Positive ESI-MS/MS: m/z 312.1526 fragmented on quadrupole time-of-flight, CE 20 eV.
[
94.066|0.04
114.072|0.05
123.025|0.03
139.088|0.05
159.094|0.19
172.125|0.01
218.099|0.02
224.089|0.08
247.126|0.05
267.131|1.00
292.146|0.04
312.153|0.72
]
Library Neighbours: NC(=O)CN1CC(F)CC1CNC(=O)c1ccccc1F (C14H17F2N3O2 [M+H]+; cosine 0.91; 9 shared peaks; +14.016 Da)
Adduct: [M+H]+
Neutral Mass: 311.1445
Candidate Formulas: C15H19F2N3O2 (+2.5 ppm), C10H22FN5O3S (+8.3 ppm), C13H27FNO2PS (-9.9 ppm); 27 CHNOPSFCl formulas within 10 ppm
Formula: C15H19F2N3O2
Neutral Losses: FH (hydrogen fluoride) to 292.146, CH3NO (formamide (or NH3 + CO)) to 267.131
Smiles: CN(CC1CC(F)CN1CC(N)=O)C(=O)c1ccccc1F
